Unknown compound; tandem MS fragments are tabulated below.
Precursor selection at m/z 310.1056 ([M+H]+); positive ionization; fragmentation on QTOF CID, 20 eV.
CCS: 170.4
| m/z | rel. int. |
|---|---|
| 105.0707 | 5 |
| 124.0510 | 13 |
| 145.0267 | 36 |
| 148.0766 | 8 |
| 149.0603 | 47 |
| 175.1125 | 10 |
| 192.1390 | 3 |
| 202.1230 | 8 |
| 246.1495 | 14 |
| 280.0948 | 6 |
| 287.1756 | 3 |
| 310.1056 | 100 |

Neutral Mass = 309.0977
Precursor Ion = C16H15F3NO2+
Fragments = 280.0948 C15H13F3NO+, 149.0603 C9H9O2+, 145.0267 C7H4F3+
Neutral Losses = CH2O (formaldehyde) to 280.0948
Formula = C16H14F3NO2
Rdbe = 9
Groups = amide, alcohol, benzene ring, aryl fluoride
Smiles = Cc1ccc(C(=O)NCc2c(F)cc(F)cc2F)cc1CO
